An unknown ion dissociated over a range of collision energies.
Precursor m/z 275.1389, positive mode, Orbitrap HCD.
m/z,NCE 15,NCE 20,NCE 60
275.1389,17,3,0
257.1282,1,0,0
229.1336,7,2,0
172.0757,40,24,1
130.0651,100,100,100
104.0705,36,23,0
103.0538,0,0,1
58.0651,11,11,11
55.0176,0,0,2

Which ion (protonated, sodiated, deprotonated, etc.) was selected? [M+H]+. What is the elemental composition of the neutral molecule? C15H18N2O3. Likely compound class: Organic acids and derivatives > Carboxylic acids and derivatives > Amino acids, peptides, and analogues. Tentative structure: CCC(NC(=O)CCc1c[nH]c2ccccc12)C(=O)O.
